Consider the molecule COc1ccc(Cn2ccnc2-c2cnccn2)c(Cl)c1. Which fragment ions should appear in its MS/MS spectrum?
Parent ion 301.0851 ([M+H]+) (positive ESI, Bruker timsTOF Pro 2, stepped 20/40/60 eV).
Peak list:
Mz=155.0262 ab=100
Mz=125.0157 ab=3
Mz=112.0076 ab=6
Mz=105.0335 ab=3
Mz=91.0544 ab=14
Mz=77.0386 ab=3
